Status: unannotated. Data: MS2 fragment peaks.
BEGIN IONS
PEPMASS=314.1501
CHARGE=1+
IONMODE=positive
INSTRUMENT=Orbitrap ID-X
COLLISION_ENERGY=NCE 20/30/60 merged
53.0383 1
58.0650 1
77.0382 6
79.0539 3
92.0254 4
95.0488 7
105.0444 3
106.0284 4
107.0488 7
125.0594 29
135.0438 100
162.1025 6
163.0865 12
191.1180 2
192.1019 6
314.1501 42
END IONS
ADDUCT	[M+H]+
FORMULA	C17H19N3O3
GROUPS	amide, methoxy, benzene ring, pyridine
SMILES	C(CNC(=O)c1ccncc1)CNC(=O)c1cccc(OC)c1
